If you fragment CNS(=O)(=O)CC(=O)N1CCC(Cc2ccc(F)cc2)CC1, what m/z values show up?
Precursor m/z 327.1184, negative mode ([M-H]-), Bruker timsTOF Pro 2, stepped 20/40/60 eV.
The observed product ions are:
MEDIUM, 5–30 %:
76.971 [CHO2S-]; 86.025; 109.046 [C7H6F-]; 133.992 [C3H4NO3S-]; 135.062 [C9H8F-]; 192.120 [C12H15FN-]
STRONG, > 30 %:
249.141; 327.119 [C15H20FN2O3S-]
CCS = 177.6
